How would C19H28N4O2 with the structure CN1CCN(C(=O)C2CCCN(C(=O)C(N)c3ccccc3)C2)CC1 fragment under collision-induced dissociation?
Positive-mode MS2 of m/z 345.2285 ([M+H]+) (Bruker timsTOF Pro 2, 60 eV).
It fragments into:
70.065  20 <C4H8N+> / 77.038  9 <C6H5+> / 79.054  52 <C6H7+> / 84.081  78 <C5H10N+> / 91.054  68 <C7H7+> / 98.084  18 <C5H10N2+> / 99.091  13 <C5H11N2+> / 101.108  92 <C5H13N2+> / 104.049  11 <C7H6N+> / 106.065  100 <C7H8N+> / 112.076  13 <C6H10NO+> / 113.107  12 <C6H13N2+> / 127.088  16 <C6H11N2O+> / 172.112  18 <C12H14N+> / 174.128  13 <C12H16N+> / 200.107  11 <C13H14NO+>
